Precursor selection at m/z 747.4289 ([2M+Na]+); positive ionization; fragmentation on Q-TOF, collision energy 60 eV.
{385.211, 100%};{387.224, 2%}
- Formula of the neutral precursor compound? C20H30N2O4
- Unsaturation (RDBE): 7
